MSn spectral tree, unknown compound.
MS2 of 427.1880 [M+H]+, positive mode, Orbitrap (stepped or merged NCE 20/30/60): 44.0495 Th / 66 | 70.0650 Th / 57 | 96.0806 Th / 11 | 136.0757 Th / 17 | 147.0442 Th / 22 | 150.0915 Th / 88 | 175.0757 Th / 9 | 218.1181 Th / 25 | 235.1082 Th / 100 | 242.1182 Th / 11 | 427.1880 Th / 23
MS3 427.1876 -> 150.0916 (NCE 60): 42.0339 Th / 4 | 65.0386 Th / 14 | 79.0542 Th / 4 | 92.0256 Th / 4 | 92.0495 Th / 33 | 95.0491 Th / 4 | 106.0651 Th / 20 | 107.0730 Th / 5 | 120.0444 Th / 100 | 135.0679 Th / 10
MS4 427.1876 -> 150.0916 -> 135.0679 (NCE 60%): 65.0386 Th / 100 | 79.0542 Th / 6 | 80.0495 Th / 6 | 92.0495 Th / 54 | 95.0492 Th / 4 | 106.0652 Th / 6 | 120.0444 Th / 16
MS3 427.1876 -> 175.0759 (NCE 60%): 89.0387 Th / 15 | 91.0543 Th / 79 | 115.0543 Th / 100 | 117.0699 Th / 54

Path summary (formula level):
C23H27N2O6+ -(C14H15NO5)-> C9H12NO+ -(CH3)-> C8H9NO+
C23H27N2O6+ -(C12H16N2O4)-> C11H11O2+
{"formula": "C23H26N2O6", "smiles": "COc1ccc(N2CC(CN3CCC(O)(c4ccc5c(c4)OCO5)CC3)OC2=O)cc1", "name": "Panamesine"}
